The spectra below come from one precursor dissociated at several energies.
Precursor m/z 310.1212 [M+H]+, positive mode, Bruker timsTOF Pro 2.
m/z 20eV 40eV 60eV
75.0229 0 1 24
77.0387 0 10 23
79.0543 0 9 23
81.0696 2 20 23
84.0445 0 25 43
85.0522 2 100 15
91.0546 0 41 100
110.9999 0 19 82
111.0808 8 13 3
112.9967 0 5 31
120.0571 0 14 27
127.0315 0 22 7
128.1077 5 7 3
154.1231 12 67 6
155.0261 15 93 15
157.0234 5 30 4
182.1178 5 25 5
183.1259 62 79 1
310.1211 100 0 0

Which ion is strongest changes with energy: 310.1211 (C16H21ClNO3+) at the low end, 91.0546 (C7H7+) at the high end.
Fragment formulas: 183.1259 C10H17NO2+, 182.1178 C10H16NO2+, 155.0261 C8H8ClO+, 154.1231 C9H16NO+, 127.0315 C7H8Cl+, 111.0808 C7H11O+, 110.9999 C6H4Cl+, 91.0546 C7H7+. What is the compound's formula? C16H20ClNO3. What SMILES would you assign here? CC(Oc1cccc(Cl)c1)C(=O)N1CC2(CCOCC2)C1.
